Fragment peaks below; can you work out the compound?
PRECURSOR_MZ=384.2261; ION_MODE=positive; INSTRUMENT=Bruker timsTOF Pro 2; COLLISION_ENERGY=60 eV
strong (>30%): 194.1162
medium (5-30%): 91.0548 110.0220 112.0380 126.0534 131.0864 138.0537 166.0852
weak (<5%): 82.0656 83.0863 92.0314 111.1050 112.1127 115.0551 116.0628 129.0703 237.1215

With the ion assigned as [M+H]+, the free molecule has mass 384.2261 - 1.0073 = 383.2188.
The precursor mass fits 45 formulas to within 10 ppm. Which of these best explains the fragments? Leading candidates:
C20H28F3N3O +1.0 ppm, 100%
C15H26FN9O2 -1.4 ppm, 98%
C18H25N9O +1.6 ppm, 98%
m/z 92.0314: C3H4F2N+ (C20H28F3N3O); unassigned (C18H25N9O).
C20H28F3N3O explains the most fragment signal, so it is taken as the formula (+1.0 ppm, 7 rings plus double bonds).
With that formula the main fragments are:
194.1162 C9H15F3N+, loss of C11H14N2O
166.0852 C7H11F3N+, loss of C13H18N2O
138.0537 C5H7F3N+, loss of C15H22N2O
126.0534 C4H7F3N+, loss of C16H22N2O
112.0380 C3H5F3N+, loss of C17H24N2O
110.0220 C3H3F3N+, loss of C17H26N2O
91.0548 C7H7+, loss of C13H22F3N3O; benzyl/tropylium
Fragment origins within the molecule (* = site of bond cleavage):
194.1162 *CCC1CCN(CC(F)(F)F)CC1
166.0852 *C1CCN(CC(F)(F)F)CC1
This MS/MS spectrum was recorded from CC1(NC(=O)NCCC2CCN(CC(F)(F)F)CC2)Cc2ccccc2C1, which has the formula C20H28F3N3O.
